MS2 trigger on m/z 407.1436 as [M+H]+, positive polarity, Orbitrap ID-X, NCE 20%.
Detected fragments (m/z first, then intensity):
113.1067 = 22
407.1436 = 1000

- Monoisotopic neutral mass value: 406.1368
- What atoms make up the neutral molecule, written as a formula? C19H27BrN4O
- Unsaturation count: 8
- What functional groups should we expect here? tertiary amine; pyridine; piperidine; piperazine; aryl bromide; alkyne
- Canonical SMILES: CN1CCN(CC#CCOC2CCN(c3ccncc3Br)CC2)CC1
